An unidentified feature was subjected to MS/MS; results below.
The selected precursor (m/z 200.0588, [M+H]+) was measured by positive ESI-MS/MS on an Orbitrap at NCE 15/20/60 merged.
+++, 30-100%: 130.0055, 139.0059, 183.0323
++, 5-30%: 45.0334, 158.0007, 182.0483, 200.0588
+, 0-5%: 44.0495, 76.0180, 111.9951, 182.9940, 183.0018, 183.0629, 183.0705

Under [M+H]+, neutral M equals 200.0588 - 1.0073 = 199.0515 Da.
The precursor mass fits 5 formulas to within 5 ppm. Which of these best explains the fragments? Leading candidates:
C5H13NO5S +0.4 ppm, 73%
C8H10ClN3O +1.4 ppm, 95%
C7H10N3O2P +2.3 ppm, 95%
Fragment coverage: C8H10ClN3O equals C7H10N3O2P. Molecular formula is C8H10ClN3O (+1.4 ppm, RDBE 5).
Formulas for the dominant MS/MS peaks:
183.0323 C8H8ClN2O+, loss of ammonia (H3N)
182.0483 C8H9ClN3+, loss of water (H2O)
139.0059 C6H4ClN2+, loss of C2H7NO
44.0495 C2H6N+, loss of C6H5ClN2O
Pieces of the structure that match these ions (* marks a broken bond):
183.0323 *CCNC(=O)c1ccc(Cl)cn1
Spectrum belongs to Lazabemide (C8H10ClN3O); structure given as NCCNC(=O)c1ccc(Cl)cn1.
How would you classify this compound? Pyridines and derivatives / Pyridinecarboxylic acids and derivatives
